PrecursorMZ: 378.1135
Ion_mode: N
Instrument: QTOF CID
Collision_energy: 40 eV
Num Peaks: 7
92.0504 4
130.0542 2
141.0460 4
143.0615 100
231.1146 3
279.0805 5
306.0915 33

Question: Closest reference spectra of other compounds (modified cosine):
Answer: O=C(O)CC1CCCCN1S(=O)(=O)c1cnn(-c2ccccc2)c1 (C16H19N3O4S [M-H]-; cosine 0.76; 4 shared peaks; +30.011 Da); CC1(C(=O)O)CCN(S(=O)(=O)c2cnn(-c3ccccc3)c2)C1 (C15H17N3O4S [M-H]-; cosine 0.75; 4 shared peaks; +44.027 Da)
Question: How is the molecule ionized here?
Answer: [M-H]-
Question: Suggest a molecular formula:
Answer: C17H21N3O5S
Question: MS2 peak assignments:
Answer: 306.0915 C14H16N3O3S-; 143.0615 C9H7N2-; 141.0460 C9H5N2-; 92.0504 C6H6N-
Question: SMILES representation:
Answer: O=C(O)CCN(C1CCOCC1)S(=O)(=O)c1cnn(-c2ccccc2)c1
